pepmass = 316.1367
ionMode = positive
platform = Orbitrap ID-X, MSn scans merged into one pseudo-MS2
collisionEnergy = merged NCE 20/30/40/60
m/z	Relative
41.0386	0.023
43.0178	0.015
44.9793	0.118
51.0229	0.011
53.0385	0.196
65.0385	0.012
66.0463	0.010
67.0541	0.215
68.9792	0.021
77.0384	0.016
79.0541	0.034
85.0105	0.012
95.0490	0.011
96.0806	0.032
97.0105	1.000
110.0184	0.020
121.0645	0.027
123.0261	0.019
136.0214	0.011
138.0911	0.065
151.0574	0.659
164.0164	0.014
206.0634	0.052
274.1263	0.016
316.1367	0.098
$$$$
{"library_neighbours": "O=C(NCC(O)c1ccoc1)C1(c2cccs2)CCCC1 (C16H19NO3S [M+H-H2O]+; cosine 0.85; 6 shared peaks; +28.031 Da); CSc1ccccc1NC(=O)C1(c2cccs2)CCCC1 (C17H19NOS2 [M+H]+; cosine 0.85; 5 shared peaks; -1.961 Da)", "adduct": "[M+H-H2O]+", "neutral_mass": "333.1399", "formula": "C18H23NO3S", "rdbe": "8", "name": "N-(2-(2,5-dimethylfuran-3-yl)-2-hydroxyethyl)-1-(thiophen-2-yl)cyclopentane-1-carboxamide", "smiles": "Cc1cc(C(O)CNC(=O)C2(c3cccs3)CCCC2)c(C)o1"}
